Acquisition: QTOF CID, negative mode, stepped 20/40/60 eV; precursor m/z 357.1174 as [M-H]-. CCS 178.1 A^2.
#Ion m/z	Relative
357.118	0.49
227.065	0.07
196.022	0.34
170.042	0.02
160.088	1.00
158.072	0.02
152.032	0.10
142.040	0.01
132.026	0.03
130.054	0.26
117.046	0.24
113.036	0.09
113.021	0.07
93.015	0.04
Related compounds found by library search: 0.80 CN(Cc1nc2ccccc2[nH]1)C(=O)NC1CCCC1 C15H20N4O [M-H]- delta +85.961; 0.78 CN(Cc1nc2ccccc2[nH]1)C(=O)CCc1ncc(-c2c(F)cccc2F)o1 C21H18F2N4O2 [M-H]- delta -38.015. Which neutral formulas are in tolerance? C18H16F2N4O2 (+1.5 ppm), C22H24Cl2 (-2.3 ppm), C12H20F6O5 (+8.9 ppm); 93 CHNOPSFCl formulas within 10 ppm. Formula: C18H16F2N4O2. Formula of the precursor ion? C18H15F2N4O2-. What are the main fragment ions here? 227.065 C10H9F2N2O2-, 196.022 C9H4F2NO2-, 160.088 C9H10N3-, 152.032 C8H4F2N-, 130.054 C8H6N2-, 113.036 C4H5N2O2-, 113.021 C6H3F2-, 93.015 C6H2F-. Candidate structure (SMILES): CN(Cc1nc2ccccc2[nH]1)C(=O)CNC(=O)c1cc(F)cc(F)c1.
